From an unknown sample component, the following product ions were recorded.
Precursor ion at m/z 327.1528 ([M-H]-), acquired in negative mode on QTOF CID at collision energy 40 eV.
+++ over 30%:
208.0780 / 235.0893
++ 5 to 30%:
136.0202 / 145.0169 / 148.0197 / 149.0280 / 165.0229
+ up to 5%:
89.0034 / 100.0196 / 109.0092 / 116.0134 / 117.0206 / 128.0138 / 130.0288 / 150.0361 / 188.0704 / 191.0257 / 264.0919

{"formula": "C16H22F2N2O3", "smiles": "CC(C)CNC(=O)c1cc(F)c(NC(=O)COC(C)C)c(F)c1", "name": "3,5-difluoro-N-(2-methylpropyl)-4-[2-(propan-2-yloxy)acetamido]benzamide"}
